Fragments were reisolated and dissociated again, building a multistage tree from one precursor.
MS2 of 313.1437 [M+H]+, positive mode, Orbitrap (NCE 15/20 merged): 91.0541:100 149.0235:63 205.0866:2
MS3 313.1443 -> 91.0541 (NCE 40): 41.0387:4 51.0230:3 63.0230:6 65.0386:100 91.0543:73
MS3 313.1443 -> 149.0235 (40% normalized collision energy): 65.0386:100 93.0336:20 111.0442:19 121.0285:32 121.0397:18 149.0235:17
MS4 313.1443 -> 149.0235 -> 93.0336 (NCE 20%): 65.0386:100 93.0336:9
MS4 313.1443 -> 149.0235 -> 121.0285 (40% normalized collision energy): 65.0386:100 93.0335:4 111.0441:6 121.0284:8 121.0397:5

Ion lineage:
C19H21O4+ -(C12H14O4)-> C7H7+
C19H21O4+ -(C11H16O)-> C8H5O3+ -(C2O2)-> C6H5O+
C19H21O4+ -(C11H16O)-> C8H5O3+ -(CO)-> C7H5O2+
{"formula": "C19H20O4", "class": "Benzenoids > Benzene and substituted derivatives > Benzoic acids and derivatives", "smiles": "CCCCOC(=O)c1ccccc1C(=O)OCc1ccccc1", "name": "Benzyl butyl phthalate"}
